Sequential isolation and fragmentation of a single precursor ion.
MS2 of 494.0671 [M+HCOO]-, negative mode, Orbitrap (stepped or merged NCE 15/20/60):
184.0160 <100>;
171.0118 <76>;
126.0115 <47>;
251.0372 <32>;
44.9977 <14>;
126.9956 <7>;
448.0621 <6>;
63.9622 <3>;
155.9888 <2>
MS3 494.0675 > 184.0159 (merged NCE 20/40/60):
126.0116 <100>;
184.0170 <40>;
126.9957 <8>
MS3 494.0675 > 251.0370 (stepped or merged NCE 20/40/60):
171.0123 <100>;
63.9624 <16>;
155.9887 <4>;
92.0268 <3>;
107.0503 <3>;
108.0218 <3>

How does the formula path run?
C22H21ClNO8S- -(C14H14O6S)-> C8H7ClNO2-
Question: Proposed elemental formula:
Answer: C21H20ClNO6S
Question: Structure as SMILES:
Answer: COc1ccc(S(=O)(=O)C(CNC(=O)COc2ccc(Cl)cc2)c2ccco2)cc1
